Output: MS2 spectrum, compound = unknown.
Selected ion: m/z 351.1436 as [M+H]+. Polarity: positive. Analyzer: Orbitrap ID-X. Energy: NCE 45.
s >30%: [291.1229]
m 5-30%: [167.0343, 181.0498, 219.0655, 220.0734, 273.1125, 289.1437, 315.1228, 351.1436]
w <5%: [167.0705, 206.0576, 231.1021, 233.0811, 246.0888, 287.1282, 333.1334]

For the [M+H]+ case the neutral comes to 351.1436 - 1.0073 = 350.1363 Da.
Entry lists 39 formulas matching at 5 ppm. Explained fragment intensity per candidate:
C18H22O7 -0.7 ppm, 97%
C12H23N4O6P +2.3 ppm, 81%
C11H25ClF2N4O2S +2.4 ppm, 80%
C11H19FN6O6 +3.7 ppm, 86%
C9H21F3N6O3S +4.4 ppm, 81%
The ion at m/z 289.1437 discriminates the candidates: C18H22O7 gives C17H21O4+, while C11H19FN6O6 offers no subformula.
Fragment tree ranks C18H22O7 first (-0.7 ppm, RDBE 8).
Working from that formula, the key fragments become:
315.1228 C18H19O5+, loss of two waters (H4O2)
291.1229 C16H19O5+, loss of acetic acid (C2H4O2)
289.1437 C17H21O4+, loss of CH2O3
273.1125 C16H17O4+, loss of C2H6O3
233.0811 C13H13O4+, loss of C5H10O3
220.0734 C12H12O4+, loss of C6H11O3
219.0655 C12H11O4+, loss of C6H12O3
Assign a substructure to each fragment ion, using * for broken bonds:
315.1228 *C(=O)CCCCC(*)Cc1cc(=O)c2c(OC)cc(OC)cc2o1
291.1229 *CCCC(O)Cc1cc(=O)c2c(OC)cc(OC)cc2o1
289.1437 *CCCCC(*)Cc1cc(=O)c2c(OC)cc(OC)cc2o1
220.0734 *Cc1cc(=O)c2c(OC)cc(OC)cc2o1
Class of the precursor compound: Benzopyrans / 1-benzopyrans
Formula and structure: C18H22O7; COc1cc(OC)c2c(=O)cc(CC(O)CCCCC(=O)O)oc2c1
